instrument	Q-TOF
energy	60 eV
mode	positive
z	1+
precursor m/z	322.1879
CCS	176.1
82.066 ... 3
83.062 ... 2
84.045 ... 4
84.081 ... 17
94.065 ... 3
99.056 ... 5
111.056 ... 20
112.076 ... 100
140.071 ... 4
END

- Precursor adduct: [M+H]+
- PRECURSOR_FORMULA: C15H24N5O3+
- Which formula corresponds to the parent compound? C15H23N5O3
- From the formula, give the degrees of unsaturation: 7
- Give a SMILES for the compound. Cc1nnc(C2CN(Cc3noc(C(C)(C)C)n3)CC(C)O2)o1
- Which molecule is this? (2R,6R)-4-[(5-tert-butyl-1,2,4-oxadiazol-3-yl)methyl]-2-methyl-6-(5-methyl-1,3,4-oxadiazol-2-yl)morpholine
